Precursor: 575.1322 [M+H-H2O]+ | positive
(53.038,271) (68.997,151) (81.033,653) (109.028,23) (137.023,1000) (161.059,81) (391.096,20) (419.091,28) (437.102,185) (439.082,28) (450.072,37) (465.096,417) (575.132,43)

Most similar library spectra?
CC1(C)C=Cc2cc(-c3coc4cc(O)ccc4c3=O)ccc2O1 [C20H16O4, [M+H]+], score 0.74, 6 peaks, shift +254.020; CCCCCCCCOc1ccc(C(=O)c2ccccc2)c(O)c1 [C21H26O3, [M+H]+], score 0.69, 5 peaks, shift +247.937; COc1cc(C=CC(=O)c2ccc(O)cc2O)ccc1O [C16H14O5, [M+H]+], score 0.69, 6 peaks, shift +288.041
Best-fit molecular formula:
C34H24O10
Assigned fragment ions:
465.096 C28H17O7+; 137.023 C7H5O3+; 81.033 C5H5O+
Which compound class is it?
Phenylpropanoids and polyketides / 2-arylbenzofuran flavonoids
Name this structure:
Mulberrofuran q
Putative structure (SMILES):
CC12CC(c3ccc(O)cc3O1)C13OC1(c1ccc(O)cc1O)Oc1cc(-c4cc5ccc(O)cc5o4)cc(O)c1C3C2=O
Which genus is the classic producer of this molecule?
Morus
MS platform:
Orbitrap ID-X, MSn scans merged into one pseudo-MS2
Energy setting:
NCE 15/20/40/60 merged
